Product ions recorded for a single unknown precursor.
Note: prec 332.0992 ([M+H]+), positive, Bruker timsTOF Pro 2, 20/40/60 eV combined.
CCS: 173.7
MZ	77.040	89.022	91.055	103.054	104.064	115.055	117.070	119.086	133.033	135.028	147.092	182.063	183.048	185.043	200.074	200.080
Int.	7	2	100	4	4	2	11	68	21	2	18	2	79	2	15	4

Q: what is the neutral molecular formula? C14H21NO4S2
SMILES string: CCCc1ccc(S(=O)(=O)NC2(C)CCS(=O)(=O)C2)cc1
